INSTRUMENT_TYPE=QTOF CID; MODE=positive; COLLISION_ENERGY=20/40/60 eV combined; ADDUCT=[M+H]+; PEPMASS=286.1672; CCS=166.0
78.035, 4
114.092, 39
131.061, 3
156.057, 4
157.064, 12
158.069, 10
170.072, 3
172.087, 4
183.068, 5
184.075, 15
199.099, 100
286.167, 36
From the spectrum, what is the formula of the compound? C15H19N5O. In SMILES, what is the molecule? CN(CCN1CCOCC1)c1nc2ccccn2c1C#N.
